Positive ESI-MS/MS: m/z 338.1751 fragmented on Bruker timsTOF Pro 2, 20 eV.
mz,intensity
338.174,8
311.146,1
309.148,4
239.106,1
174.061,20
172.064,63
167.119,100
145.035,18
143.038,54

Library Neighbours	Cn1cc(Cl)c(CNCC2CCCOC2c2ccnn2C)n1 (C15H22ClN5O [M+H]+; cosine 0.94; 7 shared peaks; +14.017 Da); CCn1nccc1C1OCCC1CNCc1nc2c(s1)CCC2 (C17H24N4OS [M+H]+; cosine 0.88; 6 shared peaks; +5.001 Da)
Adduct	[M+H]+
Candidate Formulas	C12H25FN5O3P (-0.2 ppm), C14H29ClN3O2P (-2.3 ppm), C16H24ClN5O (+2.6 ppm), C11H24FN7O2S (-5.3 ppm), C15H28ClNO5 (+6.6 ppm); 37 CHNOPSFCl formulas within 10 ppm
Formula	C16H24ClN5O
Smiles	CCn1nccc1C1OCCC1CNCc1nn(C)c(C)c1Cl
